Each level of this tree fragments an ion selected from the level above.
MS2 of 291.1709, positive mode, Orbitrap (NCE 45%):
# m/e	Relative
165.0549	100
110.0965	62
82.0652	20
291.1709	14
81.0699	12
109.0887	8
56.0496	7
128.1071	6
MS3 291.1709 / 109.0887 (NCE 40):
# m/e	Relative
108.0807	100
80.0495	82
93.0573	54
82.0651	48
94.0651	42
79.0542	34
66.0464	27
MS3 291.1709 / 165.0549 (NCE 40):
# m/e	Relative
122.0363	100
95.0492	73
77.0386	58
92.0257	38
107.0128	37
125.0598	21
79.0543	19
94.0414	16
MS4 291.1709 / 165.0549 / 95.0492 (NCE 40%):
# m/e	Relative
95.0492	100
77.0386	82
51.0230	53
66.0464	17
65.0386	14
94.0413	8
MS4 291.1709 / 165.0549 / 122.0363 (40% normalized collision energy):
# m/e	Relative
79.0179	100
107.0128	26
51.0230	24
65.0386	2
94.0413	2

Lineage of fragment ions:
C16H23N2O3+, minus C9H12NO3 gives C7H11N+
C16H23N2O3+, minus C7H14N2 gives C9H9O3+, minus C3H2O2 gives C6H7O+
C16H23N2O3+, minus C7H14N2 gives C9H9O3+, minus C2H3O gives C7H6O2+
Question: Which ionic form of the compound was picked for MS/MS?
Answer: [M+H]+
Question: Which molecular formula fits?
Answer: C16H22N2O3
Question: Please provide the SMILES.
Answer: COc1ccc(OC)c(C(=O)NC2CN3CCC2CC3)c1
Question: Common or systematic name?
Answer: (S)-2,5-dimethoxy-N-(quinuclidin-3-yl)benzamide
